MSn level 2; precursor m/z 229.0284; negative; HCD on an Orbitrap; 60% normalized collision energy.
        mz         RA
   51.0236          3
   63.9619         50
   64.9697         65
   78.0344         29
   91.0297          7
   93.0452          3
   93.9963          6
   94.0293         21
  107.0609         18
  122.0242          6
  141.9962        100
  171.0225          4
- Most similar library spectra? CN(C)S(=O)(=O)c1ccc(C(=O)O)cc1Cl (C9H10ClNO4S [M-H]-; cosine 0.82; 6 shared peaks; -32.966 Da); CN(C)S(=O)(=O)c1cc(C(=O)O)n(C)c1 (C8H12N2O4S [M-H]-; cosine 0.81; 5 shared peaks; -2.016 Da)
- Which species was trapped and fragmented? [M-H]-
- Candidate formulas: C11H7ClN4 (-1.1 ppm), C8H10N2O4S (-2.0 ppm), C5H8F2N2O6 (+2.8 ppm); 14 CHNOPSFCl formulas within 5 ppm
- what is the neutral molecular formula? C8H10N2O4S
- What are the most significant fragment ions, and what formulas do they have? 141.9962 C5H4NO2S-, 93.9963 CH4NO2S-, 78.0344 C5H4N-, 64.9697 HO2S-, 63.9619 O2S-
- Elucidated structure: O=S(=O)(c1cccnc1)N(C)CC(=O)O
